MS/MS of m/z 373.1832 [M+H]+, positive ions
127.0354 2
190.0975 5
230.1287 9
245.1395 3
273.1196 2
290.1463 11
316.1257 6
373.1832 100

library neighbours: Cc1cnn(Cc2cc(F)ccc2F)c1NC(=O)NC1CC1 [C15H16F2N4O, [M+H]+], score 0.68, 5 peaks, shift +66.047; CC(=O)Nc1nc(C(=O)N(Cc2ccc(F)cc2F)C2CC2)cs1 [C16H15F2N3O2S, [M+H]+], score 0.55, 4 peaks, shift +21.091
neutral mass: 372.1762
formula: C20H22F2N4O
fragments: 316.1257 C17H16F2N3O+; 290.1463 C16H18F2N3+; 230.1287 C13H16N3O+; 190.0975 C10H12N3O+
groups: amide; secondary amine; benzene ring; pyridine; pyrrolidine; aryl fluoride
smiles: O=C(NC1CC1)c1ccc(N2CCC(NCc3ccc(F)c(F)c3)C2)nc1
name: N-CYCLOPROPYL-6-(3-{[(3,4-DIFLUOROPHENYL)METHYL]AMINO}PYRROLIDIN-1-YL)PYRIDINE-3-CARBOXAMIDE
instrument: Orbitrap ID-X
collision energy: NCE 20
